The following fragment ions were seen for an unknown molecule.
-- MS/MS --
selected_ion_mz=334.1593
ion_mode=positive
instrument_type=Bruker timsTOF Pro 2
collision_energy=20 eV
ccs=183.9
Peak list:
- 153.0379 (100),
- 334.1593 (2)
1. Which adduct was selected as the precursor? [M+H]+
2. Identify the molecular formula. C17H23N3O2S
3. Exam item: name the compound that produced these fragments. N-[1-(3-cyclopropyl-1,2,4-oxadiazol-5-yl)-2-methylpropyl]-5-ethyl-4-methylthiophene-2-carboxamide
4. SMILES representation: CCc1sc(C(=O)NC(c2nc(C3CC3)no2)C(C)C)cc1C
